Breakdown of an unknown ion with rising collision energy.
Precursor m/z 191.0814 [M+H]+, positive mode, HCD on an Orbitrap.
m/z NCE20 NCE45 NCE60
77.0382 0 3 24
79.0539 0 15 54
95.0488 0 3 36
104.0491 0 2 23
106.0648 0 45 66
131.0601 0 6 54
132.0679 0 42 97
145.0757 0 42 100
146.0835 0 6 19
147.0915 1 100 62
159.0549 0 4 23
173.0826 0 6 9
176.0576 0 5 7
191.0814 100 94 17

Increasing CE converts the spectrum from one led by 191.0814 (C10H11N2O2+) to one led by 145.0757 (C9H9N2+).
1. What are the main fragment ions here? 159.0549 C9H7N2O+, 147.0915 C9H11N2+, 146.0835 C9H10N2+, 145.0757 C9H9N2+, 132.0679 C8H8N2+, 131.0601 C8H7N2+, 77.0382 C6H5+
2. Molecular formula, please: C10H10N2O2
3. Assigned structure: Cc1nc2cc(C(=O)O)ccc2n1C
